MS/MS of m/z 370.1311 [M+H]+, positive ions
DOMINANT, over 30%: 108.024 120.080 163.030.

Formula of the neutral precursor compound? C18H16FN5O3
Which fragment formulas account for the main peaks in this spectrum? 120.080 C8H10N+; 108.024 C6H3FN+
Instrument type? Orbitrap ID-X
Collision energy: NCE 60
